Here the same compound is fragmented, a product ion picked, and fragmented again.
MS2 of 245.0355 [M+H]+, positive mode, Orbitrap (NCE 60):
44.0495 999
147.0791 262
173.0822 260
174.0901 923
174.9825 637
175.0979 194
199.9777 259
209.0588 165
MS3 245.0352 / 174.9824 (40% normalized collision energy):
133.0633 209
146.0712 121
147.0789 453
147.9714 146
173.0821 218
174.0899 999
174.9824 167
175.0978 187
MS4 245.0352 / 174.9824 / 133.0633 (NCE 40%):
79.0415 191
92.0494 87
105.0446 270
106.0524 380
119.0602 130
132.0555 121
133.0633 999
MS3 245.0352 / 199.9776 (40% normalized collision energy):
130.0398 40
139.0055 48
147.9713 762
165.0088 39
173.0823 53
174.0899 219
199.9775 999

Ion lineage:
C9H11Cl2N4+, minus C3H6N2 gives C6H5Cl2N2+
C9H11Cl2N4+, minus C2H7N gives C7H4Cl2N3+
Question: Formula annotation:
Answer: C9H10Cl2N4
Question: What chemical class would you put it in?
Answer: Halobenzenes
Question: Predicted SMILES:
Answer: Nc1cc(Cl)c(NC2=NCCN2)c(Cl)c1
Question: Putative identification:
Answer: apraclonidine
